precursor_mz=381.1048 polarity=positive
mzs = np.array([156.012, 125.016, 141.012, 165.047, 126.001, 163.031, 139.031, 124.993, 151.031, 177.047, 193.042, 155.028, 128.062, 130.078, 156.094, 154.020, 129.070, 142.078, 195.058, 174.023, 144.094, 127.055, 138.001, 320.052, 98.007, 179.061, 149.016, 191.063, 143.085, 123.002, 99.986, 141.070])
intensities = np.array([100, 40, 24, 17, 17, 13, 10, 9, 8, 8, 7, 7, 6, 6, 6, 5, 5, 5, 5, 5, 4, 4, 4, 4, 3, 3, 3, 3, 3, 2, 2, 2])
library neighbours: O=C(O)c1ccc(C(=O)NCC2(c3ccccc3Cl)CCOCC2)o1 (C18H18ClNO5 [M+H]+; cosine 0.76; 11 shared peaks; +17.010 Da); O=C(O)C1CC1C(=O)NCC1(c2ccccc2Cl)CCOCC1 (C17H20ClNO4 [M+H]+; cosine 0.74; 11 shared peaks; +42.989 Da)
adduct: [M+H]+
formula: C18H21ClN2O3S
precursor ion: C18H22ClN2O3S+
groups: amide; methoxy; benzene ring; thiazole; aryl chloride
name: N-{[4-(3-chlorophenyl)oxan-4-yl]methyl}-2-(methoxymethyl)-1,3-thiazole-4-carboxamide
smiles: N(CC1(c2cccc(Cl)c2)CCOCC1)C(=O)c1csc(COC)n1
instrument: Bruker timsTOF Pro 2
collision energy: 40 eV
